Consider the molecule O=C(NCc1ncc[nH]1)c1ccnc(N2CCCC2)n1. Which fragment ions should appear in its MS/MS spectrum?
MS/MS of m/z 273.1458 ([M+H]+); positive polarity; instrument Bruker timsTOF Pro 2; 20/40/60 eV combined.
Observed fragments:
MINOR (below 5%): 119.061 [C7H7N2+] / 150.103 [C8H12N3+] | INTERMEDIATE (5-30%): 79.030 [C4H3N2+] / 94.041 [C4H4N3+] / 106.041 [C5H4N3+] / 175.099 [C9H11N4+] / 205.109 [C10H13N4O+] / 256.121 [C13H14N5O+] | DOMINANT (above 30% of base peak): 81.046 [C4H5N2+] / 148.088 [C8H10N3+] / 193.109 [C9H13N4O+] / 273.146 [C13H17N6O+]
